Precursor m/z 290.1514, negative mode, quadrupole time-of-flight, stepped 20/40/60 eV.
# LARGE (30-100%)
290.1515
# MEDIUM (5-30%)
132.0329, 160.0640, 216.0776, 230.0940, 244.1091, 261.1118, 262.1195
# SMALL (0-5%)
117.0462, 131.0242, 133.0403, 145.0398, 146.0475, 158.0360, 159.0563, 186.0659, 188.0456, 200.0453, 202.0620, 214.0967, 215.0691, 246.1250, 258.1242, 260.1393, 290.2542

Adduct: [M-H]-
Formula: C15H21N3O3
Smiles: CCN(CCOC)C(=O)c1ccc2c(c1)[nH]c(=O)n2CC
